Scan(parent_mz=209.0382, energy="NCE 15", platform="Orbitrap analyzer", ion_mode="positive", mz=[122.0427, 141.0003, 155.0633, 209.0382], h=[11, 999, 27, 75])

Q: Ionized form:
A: [M+H]+
Q: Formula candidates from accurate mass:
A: C9H8N2O2S (+1.3 ppm), C8H10ClFO3 (+3.2 ppm), C7H10FO4P (+4.1 ppm); 6 CHNOPSFCl formulas within 5 ppm
Q: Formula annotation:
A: C9H8N2O2S
Q: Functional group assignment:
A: carboxylic acid; thiophene; pyrazole
Q: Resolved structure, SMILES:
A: O=C(O)c1cc(Cn2cccn2)cs1
